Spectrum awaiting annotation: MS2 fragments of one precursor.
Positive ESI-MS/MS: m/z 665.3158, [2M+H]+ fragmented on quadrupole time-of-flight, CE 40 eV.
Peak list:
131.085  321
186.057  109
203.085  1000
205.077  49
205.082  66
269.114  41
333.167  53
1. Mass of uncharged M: 332.1558
2. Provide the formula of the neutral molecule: C18H24N2O2S
3. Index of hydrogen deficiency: 8
4. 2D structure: C1(C(N)=O)CCCN(C(=O)CSC2CCCc3ccccc32)C1
